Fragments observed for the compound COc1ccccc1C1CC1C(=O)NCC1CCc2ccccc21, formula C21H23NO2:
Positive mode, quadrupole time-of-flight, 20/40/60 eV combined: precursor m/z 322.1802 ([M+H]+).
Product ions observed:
[91.055]=806 C7H7+, [103.055]=33 C8H7+, [115.055]=158 C9H7+, [116.063]=180 C9H8+, [121.066]=63 C8H9O+, [127.055]=39 C10H7+, [128.062]=48 C10H8+, [129.071]=142 C10H9+, [131.050]=79 C9H7O+, [131.086]=999 C10H11+, [132.057]=65 C9H8O+, [144.058]=37 C10H8O+, [147.081]=232 C10H11O+, [148.113]=33 C10H14N+, [149.097]=43 C10H13O+, [157.066]=27 C11H9O+, [160.052]=346 C10H8O2+, [175.076]=835 C11H11O2+, [192.103]=40 C11H14NO2+, [322.181]=655 C21H24NO2+
